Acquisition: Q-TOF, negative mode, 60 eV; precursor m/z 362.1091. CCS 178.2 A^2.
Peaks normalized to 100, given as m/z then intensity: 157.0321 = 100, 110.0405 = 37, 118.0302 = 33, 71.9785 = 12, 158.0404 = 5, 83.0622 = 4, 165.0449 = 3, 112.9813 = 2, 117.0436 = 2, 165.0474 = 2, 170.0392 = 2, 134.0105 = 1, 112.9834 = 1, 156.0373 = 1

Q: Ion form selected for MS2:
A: [M-H]-
Q: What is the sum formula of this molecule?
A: C16H18FN5O2S
Q: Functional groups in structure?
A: amide, phenol, nitrile, thioether, benzene ring, aryl fluoride
Q: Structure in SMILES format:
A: CCCn1c(O)nnc1SCC(=O)N(CCC#N)c1ccccc1F
